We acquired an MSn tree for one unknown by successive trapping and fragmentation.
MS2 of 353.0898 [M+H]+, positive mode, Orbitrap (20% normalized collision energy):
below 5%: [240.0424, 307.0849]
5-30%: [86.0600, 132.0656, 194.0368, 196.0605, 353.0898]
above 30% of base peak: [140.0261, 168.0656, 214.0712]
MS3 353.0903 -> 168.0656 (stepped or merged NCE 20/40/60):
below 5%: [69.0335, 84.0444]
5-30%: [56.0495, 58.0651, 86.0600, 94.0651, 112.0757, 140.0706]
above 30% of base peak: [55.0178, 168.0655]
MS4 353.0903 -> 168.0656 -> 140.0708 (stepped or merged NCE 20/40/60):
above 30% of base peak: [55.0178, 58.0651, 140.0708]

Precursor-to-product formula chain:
C16H18ClN2O5+ -(C8H8ClNO2)-> C8H10NO3+ -(CO)-> C7H10NO2+
Question: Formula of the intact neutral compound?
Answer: C16H17ClN2O5
Question: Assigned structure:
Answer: O=C(NC1(C(=O)O)CCOC1)C1CC(=O)N(c2ccccc2Cl)C1
